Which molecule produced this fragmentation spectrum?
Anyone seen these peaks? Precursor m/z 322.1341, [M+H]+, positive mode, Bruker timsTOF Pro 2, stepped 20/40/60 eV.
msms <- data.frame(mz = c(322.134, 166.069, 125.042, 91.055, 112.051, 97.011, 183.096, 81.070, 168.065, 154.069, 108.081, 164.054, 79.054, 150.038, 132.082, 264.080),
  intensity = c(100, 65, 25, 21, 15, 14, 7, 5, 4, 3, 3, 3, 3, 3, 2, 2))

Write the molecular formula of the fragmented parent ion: C14H20N5O2S+
Which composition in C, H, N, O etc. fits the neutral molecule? C14H19N5O2S
Suggested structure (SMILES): Cc1nc2c(s1)CCCC2CNC(=O)Cn1ncn(C)c1=O
